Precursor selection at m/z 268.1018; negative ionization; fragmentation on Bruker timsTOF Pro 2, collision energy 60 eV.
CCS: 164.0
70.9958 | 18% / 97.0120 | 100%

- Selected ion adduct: [M-H]-
- Formulas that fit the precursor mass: C13H19NO3S (+1.9 ppm), C8H14F3N5O2 (-3.3 ppm), C12H22Cl2FN (-8.4 ppm); 15 CHNOPSFCl formulas within 10 ppm
- what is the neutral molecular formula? C13H19NO3S
- rdbe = 5
- Structure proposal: c1(C)ccsc1C(=O)NCC(CC)(CC)C(=O)O
- Compound: 2-ethyl-2-{[(3-methylthiophen-2-yl)formamido]methyl}butanoic acid
